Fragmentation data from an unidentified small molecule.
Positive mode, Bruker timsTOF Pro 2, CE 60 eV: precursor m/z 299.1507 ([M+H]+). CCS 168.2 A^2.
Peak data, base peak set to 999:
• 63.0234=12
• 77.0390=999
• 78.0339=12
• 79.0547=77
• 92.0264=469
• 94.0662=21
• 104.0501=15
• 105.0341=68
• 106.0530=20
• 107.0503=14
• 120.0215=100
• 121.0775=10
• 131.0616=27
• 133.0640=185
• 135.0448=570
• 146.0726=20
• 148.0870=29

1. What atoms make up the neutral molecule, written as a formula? C16H18N4O2
2. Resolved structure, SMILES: COc1ccccc1C(=O)N1CCCC1c1ccc(N)nn1
